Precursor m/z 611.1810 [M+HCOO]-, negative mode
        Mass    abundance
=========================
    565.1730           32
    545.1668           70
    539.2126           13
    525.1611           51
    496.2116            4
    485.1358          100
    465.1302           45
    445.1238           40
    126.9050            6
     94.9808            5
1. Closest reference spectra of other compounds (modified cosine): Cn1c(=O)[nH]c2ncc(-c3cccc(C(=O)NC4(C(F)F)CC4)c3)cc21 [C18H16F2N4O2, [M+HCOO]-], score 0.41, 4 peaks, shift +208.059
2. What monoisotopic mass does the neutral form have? 566.1824
3. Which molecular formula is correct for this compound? C27H25F3N8OS
4. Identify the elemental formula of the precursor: C28H26F3N8O3S-
5. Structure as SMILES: C(F)(F)(F)Cc1cc2c(NC3CCN(Cc4cc5cc(C#N)n(Cc6cn[nH]c6)c5cc4O)CC3)ncnc2s1
6. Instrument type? Orbitrap ID-X
7. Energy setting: NCE 20%
